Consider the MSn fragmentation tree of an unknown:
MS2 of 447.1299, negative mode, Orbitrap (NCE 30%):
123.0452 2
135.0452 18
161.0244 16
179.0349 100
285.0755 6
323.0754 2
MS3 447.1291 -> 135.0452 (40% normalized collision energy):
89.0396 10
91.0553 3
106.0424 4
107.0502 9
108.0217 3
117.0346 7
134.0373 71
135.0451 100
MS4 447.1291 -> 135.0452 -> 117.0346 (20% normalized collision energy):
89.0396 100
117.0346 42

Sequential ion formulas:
C22H23O10- -(C14H16O8)-> C8H7O2- -(H2O)-> C8H5O-
- Which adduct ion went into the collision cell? [M-H]-
- Give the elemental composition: C22H24O10
- Can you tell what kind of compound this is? Organic oxygen compounds > Organooxygen compounds > Carbohydrates and carbohydrate conjugates
- State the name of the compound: populoside
- What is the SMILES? O=C(C=Cc1ccc(O)c(O)c1)OCc1ccccc1OC1OC(CO)C(O)C(O)C1O
